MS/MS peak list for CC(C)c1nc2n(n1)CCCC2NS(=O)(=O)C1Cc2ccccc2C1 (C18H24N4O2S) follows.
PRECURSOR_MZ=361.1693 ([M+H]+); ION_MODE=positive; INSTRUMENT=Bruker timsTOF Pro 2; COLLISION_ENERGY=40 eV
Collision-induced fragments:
>30%: 117.070, 164.119
5-30%: 97.076, 115.055, 227.097
<5%: 68.050, 122.072, 140.028
